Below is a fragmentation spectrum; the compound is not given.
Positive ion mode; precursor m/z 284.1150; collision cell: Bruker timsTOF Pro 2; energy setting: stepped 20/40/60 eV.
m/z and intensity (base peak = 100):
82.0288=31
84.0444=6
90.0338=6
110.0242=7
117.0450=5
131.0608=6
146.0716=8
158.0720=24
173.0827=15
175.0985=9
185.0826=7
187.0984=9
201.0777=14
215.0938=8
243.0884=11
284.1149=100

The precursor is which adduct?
[M+H]+
Which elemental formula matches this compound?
C14H13N5O2
Putative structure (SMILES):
Cc1cc(C(=O)Nc2cccc(-c3ncn(C)n3)c2)on1
